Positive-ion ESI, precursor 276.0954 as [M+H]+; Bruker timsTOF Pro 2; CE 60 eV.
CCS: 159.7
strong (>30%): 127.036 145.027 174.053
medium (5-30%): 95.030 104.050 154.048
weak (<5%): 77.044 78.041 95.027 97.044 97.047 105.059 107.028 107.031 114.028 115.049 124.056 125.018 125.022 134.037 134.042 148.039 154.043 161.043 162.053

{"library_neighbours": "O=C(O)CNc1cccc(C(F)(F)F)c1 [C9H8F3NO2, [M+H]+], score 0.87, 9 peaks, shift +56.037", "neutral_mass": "275.0882", "formula": "C11H12F3N3O2", "smiles": "CNC(=O)NC(=O)CNc1cccc(C(F)(F)F)c1"}
